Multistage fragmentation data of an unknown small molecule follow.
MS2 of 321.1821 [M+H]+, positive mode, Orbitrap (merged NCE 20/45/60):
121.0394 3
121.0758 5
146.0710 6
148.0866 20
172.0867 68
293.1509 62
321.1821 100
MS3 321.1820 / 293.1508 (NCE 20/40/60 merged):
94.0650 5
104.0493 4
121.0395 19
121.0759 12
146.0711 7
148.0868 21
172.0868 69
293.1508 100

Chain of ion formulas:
C18H21N6+, minus C2H4 gives C16H17N6+
{"formula": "C18H20N6", "smiles": "N#Cc1cccc(N2CCN(c3cc(C4CCC4)ncn3)CC2)n1", "name": "6-[4-(6-Cyclobutylpyrimidin-4-yl)piperazin-1-yl]pyridine-2-carbonitrile"}
